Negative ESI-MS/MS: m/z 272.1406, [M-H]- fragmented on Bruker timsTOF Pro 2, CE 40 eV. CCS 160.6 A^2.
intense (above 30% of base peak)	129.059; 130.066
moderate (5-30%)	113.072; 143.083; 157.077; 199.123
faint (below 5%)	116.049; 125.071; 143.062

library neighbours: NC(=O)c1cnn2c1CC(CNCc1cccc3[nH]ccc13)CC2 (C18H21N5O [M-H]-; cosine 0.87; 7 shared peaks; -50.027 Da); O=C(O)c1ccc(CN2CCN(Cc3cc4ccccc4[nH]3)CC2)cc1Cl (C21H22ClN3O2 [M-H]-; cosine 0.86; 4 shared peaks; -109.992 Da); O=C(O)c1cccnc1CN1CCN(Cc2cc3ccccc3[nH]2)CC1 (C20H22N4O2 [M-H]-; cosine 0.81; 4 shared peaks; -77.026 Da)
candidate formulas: C15H19N3O2 (+0.5 ppm), C12H20FN3O3 (-3.6 ppm), C10H19F4N3O (+5.3 ppm), C13H24NO3P (-5.5 ppm); 13 CHNOPSFCl formulas within 10 ppm
formula: C15H19N3O2
precursor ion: C15H18N3O2-
fragments: 130.066 C9H8N-; 129.059 C9H7N-; 113.072 C5H9N2O-
groups: amide; tertiary amine; benzene ring; indole; morpholine
smiles: c1(CN2CCOC(C)C2C(N)=O)cccc2cc[nH]c12
